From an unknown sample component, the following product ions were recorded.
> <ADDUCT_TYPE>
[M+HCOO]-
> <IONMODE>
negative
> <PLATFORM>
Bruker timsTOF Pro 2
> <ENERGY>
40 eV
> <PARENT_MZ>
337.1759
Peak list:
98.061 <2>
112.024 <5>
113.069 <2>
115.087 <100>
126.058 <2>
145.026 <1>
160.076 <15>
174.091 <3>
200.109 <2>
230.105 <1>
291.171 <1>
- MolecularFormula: C16H24N2O3
- Identified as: 2-[3-(2-methoxyphenyl)butanamido]-N-methylbutanamide
- Structure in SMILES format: CCC(NC(=O)CC(C)c1ccccc1OC)C(=O)NC
